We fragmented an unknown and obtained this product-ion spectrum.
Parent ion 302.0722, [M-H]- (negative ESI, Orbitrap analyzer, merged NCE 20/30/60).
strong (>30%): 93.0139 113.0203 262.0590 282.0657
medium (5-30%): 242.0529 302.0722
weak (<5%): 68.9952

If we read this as [M-H]-, the neutral should be 302.0722 + 1.0073 = 303.0795 Da.
Taking C13H10F5N3 from the 24 candidates at 5 ppm (0.0 ppm error, RDBE 8).
Major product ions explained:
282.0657 C13H8F4N3-, loss of hydrogen fluoride (FH)
262.0590 C13H7F3N3-, loss of F2H2
242.0529 C13H6F2N3-, loss of F3H3
113.0203 C6H3F2-, loss of C7H6F3N3
93.0139 C6H2F-, loss of C7H7F4N3
Identified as Cc1nc(NCc2c(F)cccc2F)cc(C(F)(F)F)n1 (molecular formula C13H10F5N3).
